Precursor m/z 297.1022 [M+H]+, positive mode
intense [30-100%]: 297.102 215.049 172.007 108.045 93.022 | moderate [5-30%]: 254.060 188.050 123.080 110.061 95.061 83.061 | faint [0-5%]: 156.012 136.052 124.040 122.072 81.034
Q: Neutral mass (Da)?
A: 296.0943
Q: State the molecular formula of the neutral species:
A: C12H16N4O3S
Q: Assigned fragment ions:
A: 215.049 C8H11N2O3S+, 188.050 C6H10N3O2S+, 172.007 C6H6NO3S+, 156.012 C6H6NO2S+, 110.061 C6H8NO+, 108.045 C6H6NO+, 95.061 C5H7N2+, 83.061 C4H7N2+
Q: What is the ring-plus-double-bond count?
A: 7
Q: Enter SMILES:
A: c1(C)cnn(CCNS(=O)(=O)c2ccc(OC)nc2)c1
Q: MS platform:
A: Bruker timsTOF Pro 2
Q: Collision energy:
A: stepped 20/40/60 eV
Q: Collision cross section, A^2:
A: 166.1
